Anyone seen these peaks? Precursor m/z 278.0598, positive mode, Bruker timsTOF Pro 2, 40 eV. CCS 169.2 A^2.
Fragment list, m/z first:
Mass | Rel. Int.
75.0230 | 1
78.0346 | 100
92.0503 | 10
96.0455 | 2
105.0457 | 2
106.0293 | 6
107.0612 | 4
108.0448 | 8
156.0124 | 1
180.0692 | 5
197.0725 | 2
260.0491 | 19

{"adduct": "[M+H]+", "neutral_mass": "277.0521", "precursor_ion": "C12H12N3O3S+", "fragments": "260.0491 C12H10N3O2S+; 180.0692 C12H8N2+; 108.0448 C6H6NO+; 106.0293 C6H4NO+; 92.0503 C6H6N+; 78.0346 C5H4N+", "neutral_losses": "H2O (water) to 260.0491", "formula": "C12H11N3O3S", "rdbe": "9", "groups": "amide; sulfonamide; benzene ring; pyridine", "smiles": "NS(=O)(=O)c1ccc(NC(=O)c2ccccn2)cc1"}
